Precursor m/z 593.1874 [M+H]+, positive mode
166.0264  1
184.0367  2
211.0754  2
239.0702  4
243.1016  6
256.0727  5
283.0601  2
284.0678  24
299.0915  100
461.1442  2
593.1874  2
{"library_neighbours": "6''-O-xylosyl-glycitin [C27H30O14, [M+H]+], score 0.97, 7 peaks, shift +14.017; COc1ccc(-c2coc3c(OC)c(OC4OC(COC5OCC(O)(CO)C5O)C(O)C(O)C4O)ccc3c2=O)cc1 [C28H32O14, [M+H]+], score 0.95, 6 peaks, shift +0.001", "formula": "C28H32O14", "fragments": "299.0915 C17H15O5+; 284.0678 C16H12O5+; 256.0727 C15H12O4+", "np_class": "Shikimates and Phenylpropanoids / Isoflavonoids / Isoflavones", "smiles": "COc1ccc(-c2coc3cc(OC4OC(COC5OCC(O)(CO)C5O)C(O)C(O)C4O)c(OC)cc3c2=O)cc1", "reported_from": "Glycosmis pentaphylla", "instrument": "Orbitrap ID-X", "collision_energy": "stepped or merged NCE 15/20/60"}
